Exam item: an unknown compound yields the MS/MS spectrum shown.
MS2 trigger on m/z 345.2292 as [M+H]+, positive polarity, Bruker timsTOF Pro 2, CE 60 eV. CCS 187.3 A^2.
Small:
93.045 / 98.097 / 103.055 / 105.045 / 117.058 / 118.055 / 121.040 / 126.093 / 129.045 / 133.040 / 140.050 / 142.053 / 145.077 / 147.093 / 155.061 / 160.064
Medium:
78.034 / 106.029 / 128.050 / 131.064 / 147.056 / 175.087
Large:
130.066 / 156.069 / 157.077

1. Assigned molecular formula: C19H28N4O2
2. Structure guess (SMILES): C1CCCN1c1ncccc1C(=O)NCCCN1CCCCCC1=O
